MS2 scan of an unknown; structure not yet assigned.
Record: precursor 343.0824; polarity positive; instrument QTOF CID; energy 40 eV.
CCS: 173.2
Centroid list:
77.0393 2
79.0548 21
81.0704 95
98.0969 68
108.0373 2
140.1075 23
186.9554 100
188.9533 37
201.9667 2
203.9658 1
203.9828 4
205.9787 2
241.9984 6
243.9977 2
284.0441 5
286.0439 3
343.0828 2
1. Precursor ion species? [M+H]+
2. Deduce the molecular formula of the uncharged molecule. C15H20BrFN2O
3. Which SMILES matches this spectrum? CC(=O)NC1CCC(NCc2cc(F)cc(Br)c2)CC1
